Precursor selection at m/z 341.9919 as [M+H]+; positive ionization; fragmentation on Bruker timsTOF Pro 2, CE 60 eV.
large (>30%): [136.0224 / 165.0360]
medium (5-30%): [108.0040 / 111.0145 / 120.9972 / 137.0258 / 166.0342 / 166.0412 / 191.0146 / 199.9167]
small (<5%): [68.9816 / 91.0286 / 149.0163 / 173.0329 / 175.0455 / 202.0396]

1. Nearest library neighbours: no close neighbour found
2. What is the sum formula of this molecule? C12H12BrN3O2S
3. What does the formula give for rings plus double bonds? 8
4. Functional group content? amide; thiophene; pyrazole; aryl bromide
5. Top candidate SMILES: O=C(Nc1cc(-c2ccc(Br)s2)n[nH]1)C1CCCO1
